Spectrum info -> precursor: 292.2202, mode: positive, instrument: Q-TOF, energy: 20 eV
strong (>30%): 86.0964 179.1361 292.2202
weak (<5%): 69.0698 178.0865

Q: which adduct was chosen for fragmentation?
[M+H]+
What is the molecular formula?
C14H27F2N3O
Signature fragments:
86.0964 = leucine/isoleucine immonium
Can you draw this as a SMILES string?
C(C)(CC)C(N)C(=O)N1CCN(CC(F)F)C(CC)C1
